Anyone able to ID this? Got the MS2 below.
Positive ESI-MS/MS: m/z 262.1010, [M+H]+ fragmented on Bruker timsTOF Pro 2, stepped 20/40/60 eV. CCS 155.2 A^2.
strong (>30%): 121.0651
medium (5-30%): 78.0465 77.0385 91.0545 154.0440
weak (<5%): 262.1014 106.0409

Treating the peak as [M+H]+ leaves a neutral of 262.1010 - 1.0073 = 261.0937 Da.
Got 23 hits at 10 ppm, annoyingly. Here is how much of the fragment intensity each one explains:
C13H15N3OS +0.5 ppm, 100%
C10H13F2N3O3 +4.7 ppm, 100%
C13H12FN3O2 +9.1 ppm, 100%
Both C13H15N3OS and C10H13F2N3O3 annotate the same product ions, yet the formula is C13H15N3OS (+0.5 ppm, RDBE 8).
Reading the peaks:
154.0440 C6H8N3S+, loss of C7H8O
121.0651 C8H9O+, loss of C5H7N3S; methoxybenzyl
91.0545 C7H7+, loss of C6H9N3OS; benzyl/tropylium
78.0465 C6H6+, loss of C7H10N3OS
77.0385 C6H5+, loss of C7H11N3OS; phenyl
Output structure COc1ccc(CSc2nnc(C3CC3)[nH]2)cc1, formula C13H15N3OS.
